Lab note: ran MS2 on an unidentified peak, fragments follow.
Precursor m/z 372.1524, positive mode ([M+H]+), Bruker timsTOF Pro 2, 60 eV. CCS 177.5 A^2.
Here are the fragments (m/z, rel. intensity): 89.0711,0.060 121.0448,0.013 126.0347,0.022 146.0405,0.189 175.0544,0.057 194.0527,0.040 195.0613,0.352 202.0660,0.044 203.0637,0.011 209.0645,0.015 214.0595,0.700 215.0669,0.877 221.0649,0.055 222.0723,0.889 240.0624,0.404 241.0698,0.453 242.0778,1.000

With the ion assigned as [M+H]+, the free molecule has mass 372.1524 - 1.0073 = 371.1451.
Taking C20H19F2N3O2 from the 82 candidates at 10 ppm (+1.6 ppm error, RDBE 12).
Fragment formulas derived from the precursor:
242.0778 C15H10F2N+, loss of C5H10N2O2
241.0698 C15H9F2N+, loss of C5H11N2O2
240.0624 C15H8F2N+, loss of C5H12N2O2
202.0660 C12H9FNO+, loss of C8H11FN2O
146.0405 C9H5FN+, loss of C11H15FN2O2
89.0711 C3H9N2O+, loss of C17H11F2NO
The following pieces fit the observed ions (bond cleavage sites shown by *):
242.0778 *Cc1c(-c2ccc(F)cc2)[nH]c2ccc(F)cc12
241.0698 *Cc1c(-c2ccc(F)cc2)[nH]c2ccc(F)cc12
240.0624 *Cc1c(-c2ccc(F)cc2)[nH]c2ccc(F)cc12
146.0405 *Cc1c(*)[nH]c2ccc(F)cc12
Match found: C20H19F2N3O2 / CNC(=O)CNC(=O)CCc1c(-c2ccc(F)cc2)[nH]c2ccc(F)cc12
